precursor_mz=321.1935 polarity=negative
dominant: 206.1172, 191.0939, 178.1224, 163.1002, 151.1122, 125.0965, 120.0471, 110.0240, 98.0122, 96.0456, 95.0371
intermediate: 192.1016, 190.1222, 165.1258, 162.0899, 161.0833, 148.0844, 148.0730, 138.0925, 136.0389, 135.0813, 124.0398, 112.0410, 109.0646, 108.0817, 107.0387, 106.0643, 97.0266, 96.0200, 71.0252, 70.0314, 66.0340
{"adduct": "[M-H]-", "candidate_formulas": "C16H26N4O3 (+0.9 ppm), C14H28F2N4S (+1.6 ppm), C13H27FN4O4 (-2.7 ppm), C14H23FN8 (-6.8 ppm); 18 CHNOPSFCl formulas within 10 ppm", "formula": "C16H26N4O3", "precursor_ion": "C16H25N4O3-", "groups": "amide, alcohol", "smiles": "CN(C)c1noc(CNC(=O)C2CC(O)(C3CCCCC3)C2)n1", "name": "3-cyclohexyl-N-{[3-(dimethylamino)-1,2,4-oxadiazol-5-yl]methyl}-3-hydroxycyclobutane-1-carboxamide", "instrument": "Bruker timsTOF Pro 2", "collision_energy": "60 eV", "ccs": "189.1"}
